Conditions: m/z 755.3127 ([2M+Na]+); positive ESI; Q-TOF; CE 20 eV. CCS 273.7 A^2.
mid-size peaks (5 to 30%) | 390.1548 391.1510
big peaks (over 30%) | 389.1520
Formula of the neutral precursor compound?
C18H26N2O4S
